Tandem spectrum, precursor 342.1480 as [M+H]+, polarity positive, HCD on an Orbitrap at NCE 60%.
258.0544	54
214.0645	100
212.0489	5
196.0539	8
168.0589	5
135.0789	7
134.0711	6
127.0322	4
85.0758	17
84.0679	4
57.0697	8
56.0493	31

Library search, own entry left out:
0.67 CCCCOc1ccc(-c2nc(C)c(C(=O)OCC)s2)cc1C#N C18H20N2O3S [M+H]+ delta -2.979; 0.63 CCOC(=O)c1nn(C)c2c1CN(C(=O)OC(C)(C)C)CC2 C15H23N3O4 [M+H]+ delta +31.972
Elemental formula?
C15H23N3O4S
Which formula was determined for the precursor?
C15H24N3O4S+
Proposed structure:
CCOC(=O)c1csc(N2CCN(C(=O)OC(C)(C)C)CC2)n1
